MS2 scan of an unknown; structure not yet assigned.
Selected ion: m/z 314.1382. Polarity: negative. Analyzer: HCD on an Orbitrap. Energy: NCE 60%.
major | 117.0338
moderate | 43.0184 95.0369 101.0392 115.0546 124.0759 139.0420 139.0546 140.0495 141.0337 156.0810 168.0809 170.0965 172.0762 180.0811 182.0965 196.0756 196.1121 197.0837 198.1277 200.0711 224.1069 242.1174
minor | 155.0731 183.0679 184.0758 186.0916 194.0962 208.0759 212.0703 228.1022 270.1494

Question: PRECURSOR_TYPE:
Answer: [M-H]-
Question: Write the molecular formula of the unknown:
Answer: C18H21NO4
Question: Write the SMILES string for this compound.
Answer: c1(=O)c(-c2ccccc2)c(O)c(C(=O)OCC)c(C)n1CCC
